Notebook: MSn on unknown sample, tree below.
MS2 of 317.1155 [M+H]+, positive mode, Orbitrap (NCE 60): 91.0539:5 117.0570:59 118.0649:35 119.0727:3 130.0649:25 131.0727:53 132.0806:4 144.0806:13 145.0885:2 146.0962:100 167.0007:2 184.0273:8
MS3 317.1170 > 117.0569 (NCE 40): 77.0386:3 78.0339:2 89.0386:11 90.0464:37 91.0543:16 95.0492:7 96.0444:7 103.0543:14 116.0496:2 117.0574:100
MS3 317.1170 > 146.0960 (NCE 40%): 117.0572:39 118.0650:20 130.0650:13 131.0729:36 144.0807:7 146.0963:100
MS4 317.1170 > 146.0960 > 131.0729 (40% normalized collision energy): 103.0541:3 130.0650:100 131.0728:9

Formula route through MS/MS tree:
C16H18ClN4O+ -(C8H11ClN3O)-> C8H7N+
C16H18ClN4O+ -(C6H6ClN3O)-> C10H12N+ -(CH3)-> C9H9N+
- Which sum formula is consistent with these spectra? C16H17ClN4O
- Tentative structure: NC(=O)c1cnc(N2CCC(c3ccccn3)CC2)c(Cl)c1
